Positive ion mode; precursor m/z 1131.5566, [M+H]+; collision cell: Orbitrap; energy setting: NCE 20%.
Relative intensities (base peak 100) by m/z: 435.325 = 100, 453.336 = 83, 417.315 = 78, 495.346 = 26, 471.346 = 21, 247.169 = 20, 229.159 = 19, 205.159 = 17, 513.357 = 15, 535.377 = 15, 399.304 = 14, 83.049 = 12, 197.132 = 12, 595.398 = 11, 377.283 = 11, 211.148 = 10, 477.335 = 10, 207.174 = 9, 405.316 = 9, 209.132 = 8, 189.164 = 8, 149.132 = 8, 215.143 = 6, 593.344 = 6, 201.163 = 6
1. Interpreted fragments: 595.398 C37H55O6+; 513.357 C32H49O5+; 495.346 C32H47O4+; 471.346 C30H47O4+; 83.049 C5H7O+
2. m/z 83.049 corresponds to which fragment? C5H7O+
3. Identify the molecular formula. C55H86O24
4. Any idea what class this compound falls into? Lipids and lipid-like molecules > Prenol lipids > Terpene glycosides
5. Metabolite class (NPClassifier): Terpenoids / Triterpenoids
6. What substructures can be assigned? carboxylic acid, ester, alcohol, glycoside
7. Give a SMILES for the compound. CC=C(C)C(=O)OC1C(O)C2(COC(C)=O)C(O)CC3(C)C(=CCC4C5(C)CCC(OC6OC(C(=O)O)C(OC7OC(CO)C(O)C(O)C7O)C(O)C6OC6OC(CO)C(O)C(O)C6O)C(C)(CO)C5CCC43C)C2CC1(C)C
8. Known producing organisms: Aesculus chinensis, Aesculus hippocastanum
